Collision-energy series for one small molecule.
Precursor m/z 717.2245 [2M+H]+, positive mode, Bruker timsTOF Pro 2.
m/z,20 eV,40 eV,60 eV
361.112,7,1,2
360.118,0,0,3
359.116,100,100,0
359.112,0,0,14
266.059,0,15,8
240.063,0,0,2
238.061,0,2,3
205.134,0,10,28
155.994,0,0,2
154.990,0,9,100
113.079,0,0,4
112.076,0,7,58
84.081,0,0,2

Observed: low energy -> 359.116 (C19H20ClN2O3+) base peak; high energy -> 154.990 (C7H4ClO2+) base peak.
Formula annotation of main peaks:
359.116 C19H20ClN2O3+; 266.059 C13H13ClNO3+; 205.134 C12H17N2O+; 154.990 C7H4ClO2+; 112.076 C6H10NO+
What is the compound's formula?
C19H19ClN2O3
Chemical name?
1-(3-chloro-4-hydroxybenzoyl)-N-phenylpiperidine-4-carboxamide
Tentative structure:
O=C(Nc1ccccc1)C1CCN(C(=O)c2ccc(O)c(Cl)c2)CC1
